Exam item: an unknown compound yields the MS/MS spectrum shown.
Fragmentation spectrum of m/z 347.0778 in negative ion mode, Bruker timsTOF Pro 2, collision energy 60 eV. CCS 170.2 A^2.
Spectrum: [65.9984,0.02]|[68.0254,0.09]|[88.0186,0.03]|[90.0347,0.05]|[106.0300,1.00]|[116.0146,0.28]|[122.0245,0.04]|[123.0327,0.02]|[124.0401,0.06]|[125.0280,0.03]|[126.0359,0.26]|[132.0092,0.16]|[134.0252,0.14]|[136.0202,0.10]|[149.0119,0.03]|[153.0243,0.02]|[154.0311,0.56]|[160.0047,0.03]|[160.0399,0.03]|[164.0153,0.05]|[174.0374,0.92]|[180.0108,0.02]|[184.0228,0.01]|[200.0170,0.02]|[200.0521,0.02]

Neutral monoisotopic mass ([M-H]-): 347.0778 + 1.0073 = 348.0851 Da
Of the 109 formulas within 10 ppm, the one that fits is C13H12F4N4O3 (+1.5 ppm, RDBE 8).
Identify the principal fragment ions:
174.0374 C7H6F2NO2-, loss of C6H5F2N3O
164.0153 C8H3FNO2-, loss of C5H8F3N3O
154.0311 C7H5FNO2-, loss of C6H6F3N3O
136.0202 C7H3FNO-, loss of C6H8F3N3O2
68.0254 C2H2N3-, loss of C11H9F4NO3
Record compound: N-[2,4-bis(difluoromethoxy)phenyl]-2-(1H-1,2,4-triazol-1-yl)propanamide [C13H12F4N4O3] CC(C(=O)Nc1ccc(OC(F)F)cc1OC(F)F)n1cncn1
